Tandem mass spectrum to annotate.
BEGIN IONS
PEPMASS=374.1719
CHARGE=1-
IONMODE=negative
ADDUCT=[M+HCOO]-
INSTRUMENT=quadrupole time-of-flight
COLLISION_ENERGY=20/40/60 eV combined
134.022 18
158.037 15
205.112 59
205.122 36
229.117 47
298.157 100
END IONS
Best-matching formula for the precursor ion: C19H24N3O5-
Formula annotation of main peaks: 298.157 C17H20N3O2-, 205.122 C13H17O2-, 205.112 C12H15NO2-, 158.037 C8H4N3O-
Fragment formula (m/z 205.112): C12H15NO2-
Formula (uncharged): C18H23N3O3
Proposed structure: CC(C)(C)CC(=O)Nc1ccc(OCc2noc(C3CC3)n2)cc1
